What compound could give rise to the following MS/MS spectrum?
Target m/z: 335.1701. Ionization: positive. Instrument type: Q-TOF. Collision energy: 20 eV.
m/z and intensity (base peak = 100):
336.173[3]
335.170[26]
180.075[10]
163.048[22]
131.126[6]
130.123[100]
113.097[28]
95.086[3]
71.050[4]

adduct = [M+H]+
fragments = 180.075 C6H9F3N3+; 163.048 C6H6F3N2+; 130.123 C7H16NO+; 113.097 C7H13O+; 71.050 C4H7O+
formula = C14H21F3N4O2
rdbe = 5
smiles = CCC(NC(=O)NCc1cn(C)nc1C(F)(F)F)C1CCCO1
name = 3-{[1-methyl-3-(trifluoromethyl)-1H-pyrazol-4-yl]methyl}-1-[1-(oxolan-2-yl)propyl]urea
